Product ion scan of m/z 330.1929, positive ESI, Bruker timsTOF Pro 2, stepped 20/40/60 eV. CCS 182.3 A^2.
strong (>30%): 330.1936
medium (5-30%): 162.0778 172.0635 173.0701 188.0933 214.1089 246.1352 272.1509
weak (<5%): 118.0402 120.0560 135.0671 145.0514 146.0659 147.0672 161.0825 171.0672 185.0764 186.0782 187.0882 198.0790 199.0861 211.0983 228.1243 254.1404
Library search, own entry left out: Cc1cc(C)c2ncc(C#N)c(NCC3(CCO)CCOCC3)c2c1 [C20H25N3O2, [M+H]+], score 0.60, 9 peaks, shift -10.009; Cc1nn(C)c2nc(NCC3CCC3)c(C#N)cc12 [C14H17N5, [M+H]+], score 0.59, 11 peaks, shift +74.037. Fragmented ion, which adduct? [M+H]+. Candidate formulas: C17H23N5O2 (+1.4 ppm), C13H28FNO7 (+2.0 ppm), C14H29F2NO3S (+6.1 ppm), C17H28FNO2S (+9.6 ppm); 26 CHNOPSFCl formulas within 10 ppm. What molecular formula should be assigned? C17H23N5O2. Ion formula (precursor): C17H24N5O2+. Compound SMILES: c12cccnc1nc(NC1CC(CO)C1)c(NC1CC(CO)C1)n2.
